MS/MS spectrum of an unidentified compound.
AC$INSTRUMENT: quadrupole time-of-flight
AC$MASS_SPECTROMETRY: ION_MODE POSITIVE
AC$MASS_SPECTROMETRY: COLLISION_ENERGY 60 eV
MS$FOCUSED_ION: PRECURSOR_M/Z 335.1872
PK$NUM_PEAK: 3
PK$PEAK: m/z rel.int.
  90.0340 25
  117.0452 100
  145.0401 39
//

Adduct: [M+H]+
Formula: C20H22N4O
Smiles: Cc1cccc(N2CCN(C(=O)c3ccc4[nH]cnc4c3)CC2)c1C
